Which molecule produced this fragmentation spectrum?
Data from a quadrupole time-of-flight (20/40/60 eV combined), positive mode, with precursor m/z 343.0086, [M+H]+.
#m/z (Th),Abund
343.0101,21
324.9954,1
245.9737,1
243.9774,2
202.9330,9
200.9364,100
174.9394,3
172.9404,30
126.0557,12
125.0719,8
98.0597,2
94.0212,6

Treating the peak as [M+H]+ leaves a neutral of 343.0086 - 1.0073 = 342.0013 Da.
The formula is C13H12BrFN2O3 (-0.6 ppm, RDBE 8).
Working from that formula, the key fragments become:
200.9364 C7H3BrFO+, loss of C6H10N2O2
172.9404 C6H3BrF+, loss of C7H10N2O3
94.0212 C6H3F+, loss of C7H10BrN2O3
Substructure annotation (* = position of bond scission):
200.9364 *C(=O)c1cc(Br)ccc1F
172.9404 *c1cc(Br)ccc1F
94.0212 *c1ccc(F)c(*)c1
Spectrum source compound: O=C(NCCN1C(=O)CCC1=O)c1cc(Br)ccc1F, C13H12BrFN2O3.
